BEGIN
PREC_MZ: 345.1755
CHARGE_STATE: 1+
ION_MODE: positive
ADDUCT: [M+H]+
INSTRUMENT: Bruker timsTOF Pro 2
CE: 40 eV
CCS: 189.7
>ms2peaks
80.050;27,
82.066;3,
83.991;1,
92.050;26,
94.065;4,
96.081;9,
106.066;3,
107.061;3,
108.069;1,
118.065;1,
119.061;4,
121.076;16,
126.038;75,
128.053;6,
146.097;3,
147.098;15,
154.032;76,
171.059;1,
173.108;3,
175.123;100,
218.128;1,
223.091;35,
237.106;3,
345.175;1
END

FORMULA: C18H24N4OS
RDBE: 9
GROUPS: amide, tertiary amine, pyridine, piperidine, thiazole
SMILES: CCCc1ncc(C(=O)NC2CCN(Cc3ccncc3)CC2)s1
NAME: 2-propyl-N-{1-[(pyridin-4-yl)methyl]piperidin-4-yl}-1,3-thiazole-5-carboxamide
